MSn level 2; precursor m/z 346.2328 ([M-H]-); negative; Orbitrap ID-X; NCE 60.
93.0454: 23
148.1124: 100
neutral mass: 347.2395
formula: C20H33N3S
smiles: CCCCc1ccc(NC(=S)NC2CC(C)(C)NC(C)(C)C2)cc1
